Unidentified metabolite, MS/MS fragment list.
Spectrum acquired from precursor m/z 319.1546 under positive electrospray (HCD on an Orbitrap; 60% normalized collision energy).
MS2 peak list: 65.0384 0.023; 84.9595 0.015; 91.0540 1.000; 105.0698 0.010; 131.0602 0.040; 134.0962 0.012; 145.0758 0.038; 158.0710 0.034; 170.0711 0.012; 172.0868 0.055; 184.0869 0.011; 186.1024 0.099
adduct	[M+H]+
formula	C19H18N4O
smiles	O=C1CN(c2cnc3ccccc3n2)CCN1Cc1ccccc1
name	1-benzyl-4-(quinoxalin-2-yl)piperazin-2-one
